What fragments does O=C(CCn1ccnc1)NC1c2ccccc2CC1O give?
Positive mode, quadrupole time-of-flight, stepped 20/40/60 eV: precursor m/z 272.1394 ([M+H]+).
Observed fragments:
# less abundant
105.0700 [C8H9+] / 204.1027 [C12H14NO2+] / 140.0817 [C6H10N3O+] / 115.0543 [C9H7+] / 79.0544 [C6H7+] / 77.0386 [C6H5+] / 103.0539 [C8H7+] / 91.0543 [C7H7+] / 69.0442 [C3H5N2+]
# abundant
272.1395 [C15H18N3O2+] / 133.0649 [C9H9O+] / 72.0442 [C3H6NO+]
